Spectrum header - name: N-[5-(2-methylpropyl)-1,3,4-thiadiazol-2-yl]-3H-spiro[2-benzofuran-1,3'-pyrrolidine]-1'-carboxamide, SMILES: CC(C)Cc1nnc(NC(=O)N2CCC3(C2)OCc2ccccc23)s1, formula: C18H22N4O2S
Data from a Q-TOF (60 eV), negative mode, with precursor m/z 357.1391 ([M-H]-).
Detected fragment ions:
70.030:5[C3H4NO-] 115.056:32[C9H7-] 117.071:52[C9H9-] 140.051:4[C10H6N-] 142.067:40[C10H8N-] 144.082:79[C10H10N-] 154.066:8[C11H8N-] 156.082:61[C11H10N-] 170.059:4 172.077:100[C11H10NO-] 174.092:22[C11H12NO-] 242.093:68
CCS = 195.2
